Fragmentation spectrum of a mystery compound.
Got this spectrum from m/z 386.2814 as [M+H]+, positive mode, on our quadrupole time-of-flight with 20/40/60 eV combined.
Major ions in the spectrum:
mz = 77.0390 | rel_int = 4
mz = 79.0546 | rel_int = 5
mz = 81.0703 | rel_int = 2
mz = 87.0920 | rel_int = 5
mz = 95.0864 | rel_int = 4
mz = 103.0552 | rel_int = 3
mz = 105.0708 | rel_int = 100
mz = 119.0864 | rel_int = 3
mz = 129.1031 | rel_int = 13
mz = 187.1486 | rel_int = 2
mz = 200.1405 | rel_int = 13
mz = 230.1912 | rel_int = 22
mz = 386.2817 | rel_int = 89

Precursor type [M+H]+; M(neutral) = 386.2814 - 1.0073 = 385.2741 Da.
Neutral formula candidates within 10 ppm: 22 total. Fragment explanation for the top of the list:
C16H35N9S +1.3 ppm, 92%
C23H35N3O2 +3.1 ppm, 100%
C16H32FN9O +7.1 ppm, 100%
Coverage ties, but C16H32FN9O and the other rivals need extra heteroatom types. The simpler C23H35N3O2 is right (+3.1 ppm; RDBE 8).
How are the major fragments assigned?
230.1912 C16H24N+, loss of C7H12N2O2
200.1405 C9H18N3O2+, loss of C14H18
129.1031 C6H13N2O+, loss of C17H23NO
105.0708 C8H9+, loss of C15H27N3O2
87.0920 C4H11N2+, loss of C19H25NO2
79.0546 C6H7+, loss of C17H29N3O2
77.0390 C6H5+, loss of C17H31N3O2; phenyl
Candidate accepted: CC(=O)N1CCN(C(=O)C(C)NCC2(c3cccc(C)c3)CCCCC2)CC1, C23H35N3O2.
